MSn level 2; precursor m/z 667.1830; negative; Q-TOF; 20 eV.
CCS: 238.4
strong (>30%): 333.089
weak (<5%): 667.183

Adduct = [2M-H]-
Neutral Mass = 334.0963
Formula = C14H17F3N2O2S
Fragments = 333.089 C14H16F3N2O2S-
